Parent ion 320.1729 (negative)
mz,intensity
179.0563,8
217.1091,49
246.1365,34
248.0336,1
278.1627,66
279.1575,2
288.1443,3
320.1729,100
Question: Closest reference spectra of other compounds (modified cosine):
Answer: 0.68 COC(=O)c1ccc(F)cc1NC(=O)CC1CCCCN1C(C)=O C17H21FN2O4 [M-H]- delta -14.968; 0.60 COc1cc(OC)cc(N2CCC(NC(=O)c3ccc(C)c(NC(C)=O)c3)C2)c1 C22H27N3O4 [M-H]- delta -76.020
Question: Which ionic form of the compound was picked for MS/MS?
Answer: [M-H]-
Question: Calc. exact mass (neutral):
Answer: 321.1801
Question: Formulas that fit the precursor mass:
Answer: C15H23N5O3 (+0.3 ppm), C9H24N9O2P (+3.5 ppm), C10H23F4N5O2 (+4.3 ppm), C14H27NO7 (+4.4 ppm), C15H26ClF2N3 (+5.7 ppm); 15 CHNOPSFCl formulas within 10 ppm
Question: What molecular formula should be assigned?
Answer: C15H23N5O3
Question: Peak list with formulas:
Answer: 278.1627 C13H20N5O2-; 246.1365 C12H16N5O-; 217.1091 C11H13N4O-; 179.0563 C7H7N4O2-
Question: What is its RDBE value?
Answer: 7
Question: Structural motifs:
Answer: amide; methoxy; piperidine; pyrimidine
Question: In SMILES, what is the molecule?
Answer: CN(C)c1ncnc(OC)c1NC(=O)C1CCCN(C(C)=O)C1
Question: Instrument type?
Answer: Bruker timsTOF Pro 2
Question: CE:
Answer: 20 eV
Question: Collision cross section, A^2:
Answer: 199.9
